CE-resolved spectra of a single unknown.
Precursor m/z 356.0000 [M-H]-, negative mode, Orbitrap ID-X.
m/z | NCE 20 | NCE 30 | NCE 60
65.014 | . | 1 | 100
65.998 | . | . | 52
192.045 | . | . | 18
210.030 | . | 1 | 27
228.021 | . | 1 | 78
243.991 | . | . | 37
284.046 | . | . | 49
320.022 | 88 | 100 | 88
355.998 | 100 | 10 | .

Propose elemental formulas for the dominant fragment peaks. 320.022 C17H7ClN3O2-, 284.046 C17H6N3O2-, 210.030 C11H4N3O2-, 65.998 C3NO-. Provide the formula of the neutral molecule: C17H9Cl2N3O2. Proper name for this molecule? Ciliobrevin A. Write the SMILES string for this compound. c1cc(C(O)=C(C#N)c2nc3ccccc3c(=O)[nH]2)c(Cl)cc1Cl.
